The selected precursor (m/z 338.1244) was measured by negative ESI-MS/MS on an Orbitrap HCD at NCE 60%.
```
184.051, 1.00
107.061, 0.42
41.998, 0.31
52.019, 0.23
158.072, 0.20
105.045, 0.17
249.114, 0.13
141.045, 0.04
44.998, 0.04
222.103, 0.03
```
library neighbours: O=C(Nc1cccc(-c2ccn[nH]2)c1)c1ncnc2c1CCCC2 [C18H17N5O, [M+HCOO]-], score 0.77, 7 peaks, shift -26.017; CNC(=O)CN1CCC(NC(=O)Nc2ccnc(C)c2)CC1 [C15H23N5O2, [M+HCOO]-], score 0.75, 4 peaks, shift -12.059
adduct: [M+HCOO]-
candidate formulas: C15H19NO5 (-0.4 ppm), C8H19N7O3S (-2.8 ppm), C8H16F5N5O (-4.4 ppm), C16H15N5O (-5.0 ppm); 13 CHNOPSFCl formulas within 5 ppm
formula: C16H15N5O
fragments: 184.051 C10H6N3O-; 158.072 C9H8N3-; 107.061 C6H7N2-; 52.019 C3H2N-; 41.998 CNO-
rdbe: 12
smiles: [nH]1nc(C(=O)Nc2cccc(-c3ccn[nH]3)c2)c2c1CCC2
